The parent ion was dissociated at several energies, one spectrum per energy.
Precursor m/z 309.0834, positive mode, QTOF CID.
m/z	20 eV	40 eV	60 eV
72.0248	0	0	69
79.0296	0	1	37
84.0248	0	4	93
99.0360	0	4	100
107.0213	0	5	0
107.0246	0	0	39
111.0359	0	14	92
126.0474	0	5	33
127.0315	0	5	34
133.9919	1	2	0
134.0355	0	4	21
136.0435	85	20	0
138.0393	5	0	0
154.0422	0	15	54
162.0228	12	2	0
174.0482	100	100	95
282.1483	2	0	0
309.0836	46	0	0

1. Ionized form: [M+H]+
2. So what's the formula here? C10H14F2N4O3S
3. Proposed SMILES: O=C(Nc1cnn(CC(F)F)c1)N1CCS(=O)(=O)CC1
